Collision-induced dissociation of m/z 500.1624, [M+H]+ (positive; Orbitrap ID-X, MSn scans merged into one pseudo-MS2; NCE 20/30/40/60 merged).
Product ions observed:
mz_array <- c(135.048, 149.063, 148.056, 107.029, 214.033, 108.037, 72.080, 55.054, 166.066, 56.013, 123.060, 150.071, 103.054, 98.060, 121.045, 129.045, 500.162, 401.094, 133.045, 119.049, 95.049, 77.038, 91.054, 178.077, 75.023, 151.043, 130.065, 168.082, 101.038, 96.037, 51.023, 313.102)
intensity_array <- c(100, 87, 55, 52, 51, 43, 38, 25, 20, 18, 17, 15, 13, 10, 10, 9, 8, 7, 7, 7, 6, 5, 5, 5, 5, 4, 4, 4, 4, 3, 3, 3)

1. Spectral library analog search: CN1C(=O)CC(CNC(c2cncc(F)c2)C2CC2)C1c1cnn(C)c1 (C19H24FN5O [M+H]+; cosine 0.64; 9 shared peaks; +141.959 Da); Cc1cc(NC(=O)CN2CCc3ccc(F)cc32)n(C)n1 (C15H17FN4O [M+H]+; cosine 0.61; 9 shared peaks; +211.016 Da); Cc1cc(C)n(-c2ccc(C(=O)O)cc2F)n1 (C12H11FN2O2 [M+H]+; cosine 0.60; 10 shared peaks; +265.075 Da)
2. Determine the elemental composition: C23H25F4N3O3S
3. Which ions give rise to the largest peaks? 214.033 C9H9FNO2S+; 148.056 C9H7FN+; 107.029 C7H4F+
4. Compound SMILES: O=C(C(Cc1cccc(C(F)(F)F)c1)NS(=O)(=O)c1cc(F)c2c(c1)CCNC2)N1CCCC1
5. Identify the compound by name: PFI-2
